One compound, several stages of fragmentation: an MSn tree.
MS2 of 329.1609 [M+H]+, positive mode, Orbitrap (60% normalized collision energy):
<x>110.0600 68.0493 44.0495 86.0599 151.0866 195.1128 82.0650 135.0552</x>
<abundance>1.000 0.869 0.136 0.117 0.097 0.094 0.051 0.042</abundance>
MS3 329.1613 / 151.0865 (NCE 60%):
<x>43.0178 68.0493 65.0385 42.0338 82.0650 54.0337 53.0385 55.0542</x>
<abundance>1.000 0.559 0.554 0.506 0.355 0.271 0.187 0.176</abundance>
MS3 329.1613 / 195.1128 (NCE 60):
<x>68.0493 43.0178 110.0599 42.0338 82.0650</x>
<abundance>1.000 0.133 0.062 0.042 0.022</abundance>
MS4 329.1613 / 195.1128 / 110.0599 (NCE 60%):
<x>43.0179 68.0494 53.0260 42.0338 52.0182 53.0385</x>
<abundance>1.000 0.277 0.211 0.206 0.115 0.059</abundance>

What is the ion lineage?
C17H21N4O3+, minus C9H10N2O2 gives C8H11N2O+
C17H21N4O3+, minus C7H6N2O gives C10H15N2O2+, minus C4H7NO gives C6H8NO+
Give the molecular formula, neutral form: C17H20N4O3. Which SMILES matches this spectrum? Cc1noc(C)c1CCC(=O)NCCn1cc(-c2ccco2)cn1.
